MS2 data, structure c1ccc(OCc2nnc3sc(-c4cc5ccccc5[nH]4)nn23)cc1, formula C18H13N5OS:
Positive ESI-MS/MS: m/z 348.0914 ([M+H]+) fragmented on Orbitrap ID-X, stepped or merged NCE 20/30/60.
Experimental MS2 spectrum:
<masses>83.9899 142.0523 156.0553 157.0630 160.0212 254.0496 255.0575 348.0912</masses>
<heights>893 198 214 720 316 999 742 965</heights>
